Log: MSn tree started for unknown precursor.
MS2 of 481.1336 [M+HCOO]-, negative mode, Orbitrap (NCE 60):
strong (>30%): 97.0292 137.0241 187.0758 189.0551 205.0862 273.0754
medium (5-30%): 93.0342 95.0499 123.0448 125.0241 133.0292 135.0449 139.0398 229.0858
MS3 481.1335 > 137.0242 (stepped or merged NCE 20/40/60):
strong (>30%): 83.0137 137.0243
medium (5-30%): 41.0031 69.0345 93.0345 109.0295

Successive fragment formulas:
C22H25O12- -(C15H20O9)-> C7H5O3-
formula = C21H24O10
np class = Shikimates and Phenylpropanoids / Flavonoids / Flavan-3-ols
smiles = c1c(OC2OC(CO)C(O)C(O)C2O)cc(O)c2c1OC(c1ccc(O)cc1)C(O)C2
